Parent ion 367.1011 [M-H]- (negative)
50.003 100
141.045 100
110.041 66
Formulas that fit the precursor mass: C19H14F2N4O2 (-0.3 ppm), C24H17ClN2 (+1.0 ppm), C14H23ClFN2O4P (+4.3 ppm), C13H25Cl2F3N2S (+4.4 ppm); 65 CHNOPSFCl formulas within 5 ppm. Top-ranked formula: C19H14F2N4O2. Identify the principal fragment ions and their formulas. 141.045 C9H5N2-; 110.041 C6H5FN-; 50.003 C3N-. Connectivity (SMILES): N(C(=O)c1cnn(-c2ccccc2F)c1)c1ccc(F)c(NC(=O)C=C)c1. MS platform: Orbitrap ID-X. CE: 60% (normalized).
